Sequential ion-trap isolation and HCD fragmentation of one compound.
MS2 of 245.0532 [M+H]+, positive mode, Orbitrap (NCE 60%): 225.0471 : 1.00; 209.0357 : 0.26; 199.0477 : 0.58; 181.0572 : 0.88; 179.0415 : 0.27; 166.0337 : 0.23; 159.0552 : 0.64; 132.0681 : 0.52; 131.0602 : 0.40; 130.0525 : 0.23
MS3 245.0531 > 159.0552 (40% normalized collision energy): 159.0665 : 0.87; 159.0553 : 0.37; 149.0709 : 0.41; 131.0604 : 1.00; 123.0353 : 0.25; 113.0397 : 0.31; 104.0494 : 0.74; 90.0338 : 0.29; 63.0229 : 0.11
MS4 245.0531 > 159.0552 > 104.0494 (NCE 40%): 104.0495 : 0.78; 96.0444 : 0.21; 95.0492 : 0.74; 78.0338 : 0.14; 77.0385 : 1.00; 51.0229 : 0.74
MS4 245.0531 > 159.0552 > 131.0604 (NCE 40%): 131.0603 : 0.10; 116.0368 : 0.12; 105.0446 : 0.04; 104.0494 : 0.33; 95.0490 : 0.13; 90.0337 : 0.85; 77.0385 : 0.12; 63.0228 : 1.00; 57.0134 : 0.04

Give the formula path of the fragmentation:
C10H8F3N2O2+ -(CHF3O)-> C9H7N2O+ -(C2HNO)-> C7H6N+
C10H8F3N2O2+ -(CHF3O)-> C9H7N2O+ -(CO)-> C8H7N2+
Q: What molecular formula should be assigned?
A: C10H7F3N2O2
Q: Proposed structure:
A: Cn1c(C(F)(F)F)nc2cc(C(=O)O)ccc21
